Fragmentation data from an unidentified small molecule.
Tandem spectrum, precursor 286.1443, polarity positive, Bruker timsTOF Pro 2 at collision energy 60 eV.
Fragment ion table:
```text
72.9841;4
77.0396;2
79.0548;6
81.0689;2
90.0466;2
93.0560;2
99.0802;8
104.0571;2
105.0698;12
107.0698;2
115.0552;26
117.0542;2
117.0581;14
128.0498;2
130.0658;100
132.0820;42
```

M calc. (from [M+H-NH3]+): 286.1443 + 16.0193 = 302.1636 Da
Mass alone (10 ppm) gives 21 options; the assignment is C17H22N2O3, error +1.8 ppm, RDBE 8.
Fragment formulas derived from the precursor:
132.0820 C9H10N+, loss of C8H10O3
130.0658 C9H8N+, loss of C8H12O3
117.0581 C8H7N+, loss of C9H13O3
115.0552 C9H7+, loss of C8H13NO3
105.0698 C8H9+, loss of C9H11NO3
99.0802 C6H11O+, loss of C11H9NO2
79.0548 C6H7+, loss of C11H13NO3
Fragment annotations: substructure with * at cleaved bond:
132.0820 *C1Cc2ccccc2CN1*
130.0658 *C1Cc2ccccc2CN1*
105.0698 *Cc1ccccc1C*
99.0802 *C1OC(C)CC1C
In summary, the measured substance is CC1CC(C)C(C(=O)N2Cc3ccccc3CC2C(N)=O)O1, of composition C17H22N2O3.
